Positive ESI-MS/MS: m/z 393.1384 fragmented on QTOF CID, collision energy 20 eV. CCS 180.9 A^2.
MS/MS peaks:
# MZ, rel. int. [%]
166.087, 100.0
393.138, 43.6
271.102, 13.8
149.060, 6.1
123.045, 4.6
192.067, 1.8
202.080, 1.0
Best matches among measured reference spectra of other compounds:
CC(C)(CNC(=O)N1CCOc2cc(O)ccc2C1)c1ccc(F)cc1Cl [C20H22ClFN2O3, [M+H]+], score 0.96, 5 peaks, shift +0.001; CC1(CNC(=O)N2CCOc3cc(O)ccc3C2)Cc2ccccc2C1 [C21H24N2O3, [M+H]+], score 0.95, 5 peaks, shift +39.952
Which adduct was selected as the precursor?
[M+H]+
Q: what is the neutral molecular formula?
C20H22ClFN2O3
Peak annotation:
271.102 C13H17ClFN2O+
Detected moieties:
phenol, urea, benzene ring, aryl fluoride, aryl chloride
Any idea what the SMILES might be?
CC(C)(CNC(=O)N1CCOc2cc(O)ccc2C1)c1cccc(Cl)c1F
Compound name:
N-[2-(3-chloro-2-fluorophenyl)-2-methylpropyl]-8-hydroxy-2,3,4,5-tetrahydro-1,4-benzoxazepine-4-carboxamide
